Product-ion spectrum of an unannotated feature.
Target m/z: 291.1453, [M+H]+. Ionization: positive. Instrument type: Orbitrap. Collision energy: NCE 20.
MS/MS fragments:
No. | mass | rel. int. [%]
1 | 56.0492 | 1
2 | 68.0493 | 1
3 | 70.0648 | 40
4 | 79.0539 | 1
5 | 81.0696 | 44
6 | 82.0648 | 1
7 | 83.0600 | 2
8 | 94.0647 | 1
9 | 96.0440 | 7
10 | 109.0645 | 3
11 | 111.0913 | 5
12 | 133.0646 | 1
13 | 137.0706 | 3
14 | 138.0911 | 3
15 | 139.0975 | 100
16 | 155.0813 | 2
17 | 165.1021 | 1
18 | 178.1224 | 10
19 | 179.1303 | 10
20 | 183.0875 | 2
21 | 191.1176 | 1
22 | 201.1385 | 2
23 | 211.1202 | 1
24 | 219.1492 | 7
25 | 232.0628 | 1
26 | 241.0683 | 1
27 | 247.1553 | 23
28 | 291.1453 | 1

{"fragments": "139.0975 C6H11N4+; 81.0696 C6H9+; 70.0648 C4H8N+", "formula": "C14H18N4O3", "smiles": "O=C(O)c1cn(C2CCN(C(=O)C3CC=CCC3)C2)nn1"}
